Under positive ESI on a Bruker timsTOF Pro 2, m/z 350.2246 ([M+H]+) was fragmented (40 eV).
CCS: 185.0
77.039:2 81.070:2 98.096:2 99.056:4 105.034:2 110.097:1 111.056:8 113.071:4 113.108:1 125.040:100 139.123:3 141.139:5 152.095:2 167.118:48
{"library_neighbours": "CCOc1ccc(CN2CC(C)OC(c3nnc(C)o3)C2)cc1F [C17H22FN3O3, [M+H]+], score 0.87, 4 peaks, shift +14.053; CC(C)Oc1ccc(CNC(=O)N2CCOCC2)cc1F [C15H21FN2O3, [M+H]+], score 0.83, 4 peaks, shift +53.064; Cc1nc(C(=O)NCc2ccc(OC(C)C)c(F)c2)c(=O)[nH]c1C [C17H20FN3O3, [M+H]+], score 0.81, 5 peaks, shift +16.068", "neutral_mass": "349.2166", "candidate_formulas": "C19H28FN3O2 (+2.2 ppm), C11H27N9O4 (-3.7 ppm), C19H31N3OS (-4.2 ppm), C14H26F3N7 (-8.2 ppm), C17H27F4N3 (+9.2 ppm); 23 CHNOPSFCl formulas within 10 ppm", "formula": "C19H28FN3O2", "fragments": "141.139 C8H17N2+; 125.040 C7H6FO+; 111.056 C5H7N2O+", "groups": "tertiary amine, urea, benzene ring, pyrrolidine, aryl fluoride", "smiles": "O=C(NCc1ccc(OC(C)C)c(F)c1)N1CCC2CCC(C1)N2C"}
